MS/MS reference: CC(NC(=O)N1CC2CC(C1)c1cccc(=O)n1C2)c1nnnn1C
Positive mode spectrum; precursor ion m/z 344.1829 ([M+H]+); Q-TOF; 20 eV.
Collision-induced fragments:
ABUNDANT (> 30 %): 217.098 [C12H13N2O2+],260.140 [C14H18N3O2+],344.184 [C16H22N7O2+]
LOW ABUNDANCE (≤ 5 %): 191.119 [C11H15N2O+]
Collision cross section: 167.4
